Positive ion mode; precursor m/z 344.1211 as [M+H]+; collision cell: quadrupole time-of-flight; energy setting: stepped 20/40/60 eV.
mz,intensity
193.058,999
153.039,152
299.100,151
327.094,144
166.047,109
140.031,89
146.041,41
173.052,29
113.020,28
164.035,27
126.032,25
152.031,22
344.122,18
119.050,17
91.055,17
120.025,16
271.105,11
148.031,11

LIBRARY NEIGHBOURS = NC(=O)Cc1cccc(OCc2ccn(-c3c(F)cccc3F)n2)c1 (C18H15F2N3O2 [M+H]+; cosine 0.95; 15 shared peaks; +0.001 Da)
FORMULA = C18H15F2N3O2
SMILES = NC(=O)Cc1cccc(OCc2ccn(-c3ccc(F)cc3F)n2)c1
